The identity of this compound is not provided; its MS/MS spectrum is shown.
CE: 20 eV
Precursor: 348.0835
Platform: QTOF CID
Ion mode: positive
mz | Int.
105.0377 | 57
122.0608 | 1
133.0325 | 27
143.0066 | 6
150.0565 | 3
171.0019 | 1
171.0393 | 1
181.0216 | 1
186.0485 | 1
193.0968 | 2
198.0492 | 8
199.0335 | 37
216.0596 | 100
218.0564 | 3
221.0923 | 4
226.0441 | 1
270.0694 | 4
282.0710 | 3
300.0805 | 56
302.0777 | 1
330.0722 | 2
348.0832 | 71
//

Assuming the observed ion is [M+H]+, M is 348.0835 - 1.0073 = 347.0762 Da.
formula_candidates=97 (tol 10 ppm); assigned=C15H19ClFNO3S; error=+1.2 ppm; rdbe=6
Assign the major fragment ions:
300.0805 C14H16ClFNO3+, loss of methanethiol (CH4S)
270.0694 C13H14ClFNO2+, loss of C2H6OS
216.0596 C10H12ClFNO+, loss of C5H8O2S
198.0492 C10H10ClFN+, loss of C5H10O3S
143.0066 C7H5ClF+, loss of C8H15NO3S
133.0325 C5H9O2S+, loss of C10H11ClFNO
105.0377 C4H9OS+, loss of C11H11ClFNO2
Cleaved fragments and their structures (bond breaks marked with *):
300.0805 *CCC(O)C(=O)NC1CCOC1c1ccc(Cl)c(F)c1
270.0694 *CC(*)C(=O)NC1CCOC1c1ccc(Cl)c(F)c1
216.0596 *NC1CCOC1c1ccc(Cl)c(F)c1
143.0066 *C(*)c1ccc(Cl)c(F)c1
We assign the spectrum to rac-N-[(2R,3S)-2-(4-chloro-3-fluorophenyl)oxolan-3-yl]-2-hydroxy-4-(methylsulfanyl)butanamide, formula C15H19ClFNO3S, SMILES CSCCC(O)C(=O)NC1CCOC1c1ccc(Cl)c(F)c1.
